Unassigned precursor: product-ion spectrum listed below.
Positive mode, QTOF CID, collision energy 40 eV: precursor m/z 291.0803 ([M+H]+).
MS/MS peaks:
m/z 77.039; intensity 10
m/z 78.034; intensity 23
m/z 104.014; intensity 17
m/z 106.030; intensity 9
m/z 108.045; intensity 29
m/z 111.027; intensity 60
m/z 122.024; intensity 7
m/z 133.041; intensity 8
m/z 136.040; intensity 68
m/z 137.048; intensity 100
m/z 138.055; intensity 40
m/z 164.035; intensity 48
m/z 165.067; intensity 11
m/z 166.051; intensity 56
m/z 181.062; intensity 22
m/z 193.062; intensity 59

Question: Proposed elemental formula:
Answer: C14H14N2O3S
Question: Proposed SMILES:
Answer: COC(=O)c1cncc(C(=O)NCCc2ccsc2)c1
